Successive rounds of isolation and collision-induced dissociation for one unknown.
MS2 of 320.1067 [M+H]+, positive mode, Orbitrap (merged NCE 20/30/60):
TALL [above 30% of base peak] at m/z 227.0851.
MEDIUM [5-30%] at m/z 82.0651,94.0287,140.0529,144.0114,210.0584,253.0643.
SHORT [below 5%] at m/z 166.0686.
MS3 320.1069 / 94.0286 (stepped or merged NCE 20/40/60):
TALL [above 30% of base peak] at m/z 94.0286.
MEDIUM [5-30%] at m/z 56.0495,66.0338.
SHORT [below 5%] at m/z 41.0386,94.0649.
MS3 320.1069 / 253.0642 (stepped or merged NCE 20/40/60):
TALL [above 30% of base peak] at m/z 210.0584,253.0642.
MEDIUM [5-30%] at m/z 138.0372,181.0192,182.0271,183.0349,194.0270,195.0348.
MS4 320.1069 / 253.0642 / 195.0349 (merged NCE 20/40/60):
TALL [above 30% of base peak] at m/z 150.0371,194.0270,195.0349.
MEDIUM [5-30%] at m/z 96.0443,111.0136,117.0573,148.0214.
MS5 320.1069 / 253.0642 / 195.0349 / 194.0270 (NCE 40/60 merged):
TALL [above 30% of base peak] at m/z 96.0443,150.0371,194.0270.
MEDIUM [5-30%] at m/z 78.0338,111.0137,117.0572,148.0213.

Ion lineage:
C15H18N3O3S+, minus C10H14N2O2S gives C5H4NO+
C15H18N3O3S+, minus C4H5N gives C11H13N2O3S+, minus C2H4NO gives C9H9NO2S+, minus H gives C9H8NO2S+
Question: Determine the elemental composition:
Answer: C15H17N3O3S
Question: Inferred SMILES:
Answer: Cc1nc(C2CCN(C(=O)c3ccc[nH]3)CC2)sc1C(=O)O
